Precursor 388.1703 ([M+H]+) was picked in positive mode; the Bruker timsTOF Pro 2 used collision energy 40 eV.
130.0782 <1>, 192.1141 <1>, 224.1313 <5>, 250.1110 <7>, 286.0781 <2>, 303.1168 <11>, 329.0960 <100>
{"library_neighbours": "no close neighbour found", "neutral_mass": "387.1617", "candidate_formulas": "C12H21F4N7O3 (-3.0 ppm), C20H25N3O3S (+3.5 ppm), C14H22FN7O5 (-9.4 ppm); 93 CHNOPSFCl formulas within 10 ppm", "formula": "C20H25N3O3S", "fragments": "329.0960 C17H17N2O3S+, 303.1168 C16H19N2O2S+, 250.1110 C16H14N2O+", "groups": "amide, sulfone, benzene ring, pyridine", "smiles": "CCCNC(=O)c1ccc(N2CCc3ccc(S(C)(=O)=O)cc3CC2)nc1"}
